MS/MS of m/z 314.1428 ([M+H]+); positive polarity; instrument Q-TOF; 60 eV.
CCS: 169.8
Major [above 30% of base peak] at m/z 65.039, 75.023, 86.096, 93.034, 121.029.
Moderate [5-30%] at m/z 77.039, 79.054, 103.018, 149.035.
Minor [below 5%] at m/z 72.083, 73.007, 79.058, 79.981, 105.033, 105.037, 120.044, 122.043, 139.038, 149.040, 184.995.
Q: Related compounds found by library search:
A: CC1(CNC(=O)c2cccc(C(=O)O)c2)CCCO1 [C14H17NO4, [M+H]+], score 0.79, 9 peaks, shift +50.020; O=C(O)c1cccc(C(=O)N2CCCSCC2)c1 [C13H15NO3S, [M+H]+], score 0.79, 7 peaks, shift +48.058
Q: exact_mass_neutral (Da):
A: 313.1348
Q: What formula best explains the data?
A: C15H23NO4S
Q: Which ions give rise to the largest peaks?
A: 121.029 C7H5O2+, 86.096 C5H12N+, 65.039 C5H5+
Q: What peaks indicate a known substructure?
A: 105.033 = benzoyl, 77.039 = phenyl
Q: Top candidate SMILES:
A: CC(C)CN(CC(C)C)S(=O)(=O)c1ccc(C(=O)O)cc1
